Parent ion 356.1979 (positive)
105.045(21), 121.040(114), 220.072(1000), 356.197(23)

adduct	[M+H]+
candidate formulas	C17H32ClF2NS (-1.6 ppm), C19H30ClNO3 (-2.2 ppm), C20H25N3O3 (+2.9 ppm), C10H23F2N9O3 (+4.0 ppm), C16H29F3NO2P (+5.1 ppm); 43 CHNOPSFCl formulas within 10 ppm
formula	C20H25N3O3
smiles	n1c(-c2cccnc2)noc1CCC(=O)OC1CC2CCC1(C)C2(C)C
name	1,7,7-trimethylbicyclo[2.2.1]heptan-2-yl 3-[3-(pyridin-3-yl)-1,2,4-oxadiazol-5-yl]propanoate
instrument	Bruker timsTOF Pro 2
collision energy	40 eV
ccs	199.8
